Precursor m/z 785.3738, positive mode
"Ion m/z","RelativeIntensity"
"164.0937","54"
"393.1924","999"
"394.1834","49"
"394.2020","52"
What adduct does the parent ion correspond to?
[2M+H]+
Assigned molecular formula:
C18H20N10O
Note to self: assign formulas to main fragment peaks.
164.0937 C7H10N5+
Detected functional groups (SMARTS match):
piperidine
Molecular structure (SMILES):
CN(C)c1cnc(-c2noc(C3CCN(c4ccc5nncn5n4)CC3)n2)cn1
Which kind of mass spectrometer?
Bruker timsTOF Pro 2
Which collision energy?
20 eV
CCS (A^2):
264.2
